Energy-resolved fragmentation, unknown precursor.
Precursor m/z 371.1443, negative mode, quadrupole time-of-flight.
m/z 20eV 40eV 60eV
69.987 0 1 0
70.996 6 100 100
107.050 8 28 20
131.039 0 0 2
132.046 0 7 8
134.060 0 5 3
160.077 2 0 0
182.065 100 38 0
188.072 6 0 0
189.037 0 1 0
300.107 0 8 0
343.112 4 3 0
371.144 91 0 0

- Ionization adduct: [M-H]-
- Peak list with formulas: 182.065 C9H12NOS-; 107.050 C7H7O-
- Give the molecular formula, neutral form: C20H24N2O3S
- Connectivity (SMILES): Cc1cccc2c1OCCC2NC(=O)c1sc(C2CCCOC2)nc1C
